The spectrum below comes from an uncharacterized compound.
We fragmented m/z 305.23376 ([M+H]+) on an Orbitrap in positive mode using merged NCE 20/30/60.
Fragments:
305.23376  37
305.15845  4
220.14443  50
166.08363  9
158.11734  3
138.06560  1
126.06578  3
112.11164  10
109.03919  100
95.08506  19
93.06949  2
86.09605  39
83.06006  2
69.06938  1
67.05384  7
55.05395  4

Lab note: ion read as [M+H]+, so M = 305.23376 - 1.0073 = 304.2265 Da.
A 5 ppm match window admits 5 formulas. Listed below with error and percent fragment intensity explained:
C17H28N4O +0.6 ppm, 99%
C17H36S2 +2.1 ppm, 6%
C14H29FN4O2 -3.2 ppm, 54%
C15H33N2O2P -4.9 ppm, 54%
m/z 166.08363 fits C7H10N4O+ from C17H28N4O but has no sub-formula in C14H29FN4O2.
Fragment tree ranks C17H28N4O first (+0.6 ppm, RDBE 6).
Which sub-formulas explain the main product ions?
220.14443 C12H18N3O+, loss of piperidine (C5H11N)
166.08363 C7H10N4O+, loss of C10H19
126.06578 C5H8N3O+, loss of C12H21N
112.11164 C7H14N+, loss of C10H15N3O
109.03919 C5H5N2O+, loss of C12H24N2
95.08506 C7H11+, loss of C10H18N4O
86.09605 C5H12N+, loss of C12H17N3O
67.05384 C5H7+, loss of C12H22N4O
55.05395 C4H7+, loss of C13H22N4O
Formula C17H28N4O - structure Cc1[nH]ncc1C(=O)NCC1(N2CCCCC2)CCCCC1.
